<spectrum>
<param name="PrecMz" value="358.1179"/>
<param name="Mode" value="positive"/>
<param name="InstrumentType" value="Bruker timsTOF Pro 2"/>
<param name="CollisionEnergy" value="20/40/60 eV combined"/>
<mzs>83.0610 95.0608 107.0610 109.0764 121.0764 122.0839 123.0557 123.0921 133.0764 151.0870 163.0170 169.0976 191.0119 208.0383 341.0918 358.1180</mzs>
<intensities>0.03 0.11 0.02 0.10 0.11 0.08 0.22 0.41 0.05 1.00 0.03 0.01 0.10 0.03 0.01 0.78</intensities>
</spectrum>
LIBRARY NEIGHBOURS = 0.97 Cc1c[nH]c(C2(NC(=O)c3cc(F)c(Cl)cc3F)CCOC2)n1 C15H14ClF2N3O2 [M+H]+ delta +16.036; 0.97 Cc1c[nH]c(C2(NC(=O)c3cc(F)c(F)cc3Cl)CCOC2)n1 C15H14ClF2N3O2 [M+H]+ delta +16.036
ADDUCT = [M+H]+
CANDIDATE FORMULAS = C14H25Cl2NO5 (-1.0 ppm), C16H15F4N3O2 (+1.6 ppm), C10H20FN5O6S (-3.4 ppm), C19H14F3N3O (+4.8 ppm); 94 CHNOPSFCl formulas within 10 ppm
FORMULA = C16H15F4N3O2
SMILES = Cc1c[nH]c(C2(NC(=O)c3cc(C(F)(F)F)ccc3F)CCOC2)n1
